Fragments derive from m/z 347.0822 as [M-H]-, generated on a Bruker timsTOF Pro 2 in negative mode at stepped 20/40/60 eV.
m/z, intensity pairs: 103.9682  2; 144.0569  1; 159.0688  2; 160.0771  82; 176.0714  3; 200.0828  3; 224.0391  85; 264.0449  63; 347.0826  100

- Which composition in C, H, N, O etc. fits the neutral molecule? C15H16N4O4S
- Name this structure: N-(5-cyclopropyl-1,3,4-oxadiazol-2-yl)-2-oxo-2,3,4,5-tetrahydro-1H-1-benzazepine-7-sulfonamide
- Structural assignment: O=C1CCCc2cc(S(=O)(=O)Nc3nnc(C4CC4)o3)ccc2N1
